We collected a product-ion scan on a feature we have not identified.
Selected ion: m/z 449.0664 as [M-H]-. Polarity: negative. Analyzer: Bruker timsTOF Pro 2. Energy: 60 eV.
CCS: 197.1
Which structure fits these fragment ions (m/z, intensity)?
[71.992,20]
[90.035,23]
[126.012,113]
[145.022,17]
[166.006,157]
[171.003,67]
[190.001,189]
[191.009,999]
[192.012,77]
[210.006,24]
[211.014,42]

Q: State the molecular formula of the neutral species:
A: C20H17ClF2N4O2S
Q: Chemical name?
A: 2-({[(2-chlorophenyl)carbamoyl]methyl}(methyl)amino)-N-[4-(2,5-difluorophenyl)-1,3-thiazol-2-yl]acetamide
Q: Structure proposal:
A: CN(CC(=O)Nc1nc(-c2cc(F)ccc2F)cs1)CC(=O)Nc1ccccc1Cl
